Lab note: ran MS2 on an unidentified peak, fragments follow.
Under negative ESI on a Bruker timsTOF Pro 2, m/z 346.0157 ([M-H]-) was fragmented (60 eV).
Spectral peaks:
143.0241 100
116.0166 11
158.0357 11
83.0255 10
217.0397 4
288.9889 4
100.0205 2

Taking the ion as [M-H]-, the neutral mass is 346.0157 + 1.0073 = 347.0230 Da.
Accurate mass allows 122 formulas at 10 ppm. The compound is C16H11Cl2N3O2 (+0.4 ppm, 12 rings plus double bonds).
Going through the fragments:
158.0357 C8H4N3O-, loss of C8H6Cl2O
143.0241 C8H3N2O-, loss of C8H7Cl2NO
83.0255 C3H3N2O-, loss of C13H7Cl2NO
Taken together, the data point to Cc1nnc(-c2ccc(NC(=O)c3ccc(Cl)cc3Cl)cc2)o1 (C16H11Cl2N3O2).
